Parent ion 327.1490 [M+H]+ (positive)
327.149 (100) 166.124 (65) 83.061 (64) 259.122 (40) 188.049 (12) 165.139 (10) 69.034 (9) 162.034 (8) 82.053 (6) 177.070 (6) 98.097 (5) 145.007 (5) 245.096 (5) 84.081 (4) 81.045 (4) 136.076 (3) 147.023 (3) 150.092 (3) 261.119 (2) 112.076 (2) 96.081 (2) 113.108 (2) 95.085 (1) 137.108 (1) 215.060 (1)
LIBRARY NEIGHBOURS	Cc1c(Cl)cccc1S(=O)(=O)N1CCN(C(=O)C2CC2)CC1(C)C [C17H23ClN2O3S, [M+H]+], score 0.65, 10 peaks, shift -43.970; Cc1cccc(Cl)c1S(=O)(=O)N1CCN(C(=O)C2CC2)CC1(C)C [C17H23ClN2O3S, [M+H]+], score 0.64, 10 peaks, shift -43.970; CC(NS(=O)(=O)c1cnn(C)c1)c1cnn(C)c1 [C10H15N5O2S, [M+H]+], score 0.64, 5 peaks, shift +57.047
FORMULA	C14H22N4O3S
PRECURSOR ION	C14H23N4O3S+
SMILES	Cn1cnc(S(=O)(=O)N2CCN(C(=O)C3CC3)CC2(C)C)c1
INSTRUMENT	Bruker timsTOF Pro 2
COLLISION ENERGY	stepped 20/40/60 eV
CCS	171.5
